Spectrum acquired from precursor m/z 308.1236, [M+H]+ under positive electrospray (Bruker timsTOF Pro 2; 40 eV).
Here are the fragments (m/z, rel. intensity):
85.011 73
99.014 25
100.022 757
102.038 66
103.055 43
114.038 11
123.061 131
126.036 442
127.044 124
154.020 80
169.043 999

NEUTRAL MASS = 307.1155
PRECURSOR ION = C15H19FN3OS+
FRAGMENTS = 169.043 C7H9N2OS+; 123.061 C8H8F+; 100.022 C4H6NS+
FORMULA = C15H18FN3OS
RDBE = 8
GROUPS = urea; benzene ring; thiazole; aryl fluoride
SMILES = Cc1ncc(C(C)NC(=O)NC(C)c2ccc(F)cc2)s1
